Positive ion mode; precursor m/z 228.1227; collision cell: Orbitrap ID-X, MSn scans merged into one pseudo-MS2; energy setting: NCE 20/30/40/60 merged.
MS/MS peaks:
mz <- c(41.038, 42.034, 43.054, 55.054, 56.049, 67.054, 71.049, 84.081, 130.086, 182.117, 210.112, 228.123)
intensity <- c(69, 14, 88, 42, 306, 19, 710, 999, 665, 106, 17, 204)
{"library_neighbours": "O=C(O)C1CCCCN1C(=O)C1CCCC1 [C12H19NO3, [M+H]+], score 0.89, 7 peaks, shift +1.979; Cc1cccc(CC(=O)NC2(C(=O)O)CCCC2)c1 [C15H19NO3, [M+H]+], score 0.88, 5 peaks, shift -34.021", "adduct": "[M+H]+", "neutral_mass": "227.1158", "candidate_formulas": "C9H19F2NOS (-0.5 ppm), C11H17NO4 (-1.5 ppm), C6H18ClN5O2 (+2.3 ppm), C12H18FNS (+4.5 ppm)", "formula": "C11H17NO4", "precursor_ion": "C11H18NO4+", "fragments": "182.117 C10H16NO2+; 130.086 C6H12NO2+; 84.081 C5H10N+; 71.049 C4H7O+; 56.049 C3H6N+; 55.054 C4H7+; 43.054 C3H7+; 41.038 C3H5+", "diagnostic_ions": "84.081 = tetrahydropyridinium (piperidine type)", "groups": "carboxylic acid; amide; piperidine", "smiles": "O=C(O)C1CCCCN1C(=O)C1CCCO1"}
